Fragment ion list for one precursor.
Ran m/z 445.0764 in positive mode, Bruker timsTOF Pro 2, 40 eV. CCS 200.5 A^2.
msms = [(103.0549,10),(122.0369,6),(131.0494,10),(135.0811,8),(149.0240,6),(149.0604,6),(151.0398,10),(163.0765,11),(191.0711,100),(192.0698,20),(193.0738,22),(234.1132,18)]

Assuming [M+H]+, subtracting the adduct gives 445.0764 - 1.0073 = 444.0691 Da for the neutral.
The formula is C21H21BrN2O4 (+1.5 ppm, RDBE 12).
MS2 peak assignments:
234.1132 C13H16NO3+, loss of C8H6BrNO
191.0711 C11H11O3+, loss of C10H11BrN2O
163.0765 C10H11O2+, loss of C11H11BrN2O2
151.0398 C8H7O3+, loss of C13H15BrN2O
149.0604 C9H9O2+, loss of C12H13BrN2O2
149.0240 C8H5O3+, loss of C13H17BrN2O
135.0811 C9H11O+, loss of C12H11BrN2O3
131.0494 C9H7O+, loss of C12H15BrN2O3
103.0549 C8H7+, loss of C13H15BrN2O4
Fragment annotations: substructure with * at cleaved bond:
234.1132 *CCN(*)C(=O)c1ccc(OCC=C)c(OC)c1
191.0711 *C(=O)c1ccc(OCC=C)c(OC)c1
163.0765 *c1ccc(OCC=C)c(OC)c1
151.0398 *Oc1ccc(C(*)=O)cc1OC
The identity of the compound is c1cc(Br)ccc1C1C(=O)NCCN1C(=O)c1ccc(OCC=C)c(OC)c1, formula C21H21BrN2O4.
